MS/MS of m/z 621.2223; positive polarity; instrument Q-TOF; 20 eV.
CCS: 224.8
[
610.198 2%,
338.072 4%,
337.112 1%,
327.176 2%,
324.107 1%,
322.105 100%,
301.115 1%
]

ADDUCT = [2M+Na]+
FORMULA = C17H17NO4
FRAGMENTS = 322.105 C17H17NNaO4+
